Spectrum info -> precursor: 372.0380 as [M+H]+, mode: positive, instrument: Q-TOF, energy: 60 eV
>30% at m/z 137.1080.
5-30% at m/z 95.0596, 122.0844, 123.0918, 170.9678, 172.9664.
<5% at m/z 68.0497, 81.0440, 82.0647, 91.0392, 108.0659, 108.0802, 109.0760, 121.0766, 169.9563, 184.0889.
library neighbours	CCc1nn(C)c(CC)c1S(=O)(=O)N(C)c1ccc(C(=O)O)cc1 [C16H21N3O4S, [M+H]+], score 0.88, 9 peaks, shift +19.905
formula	C14H18BrN3O2S
smiles	CCc1nn(C)c(CC)c1S(=O)(=O)Nc1ccc(Br)cc1
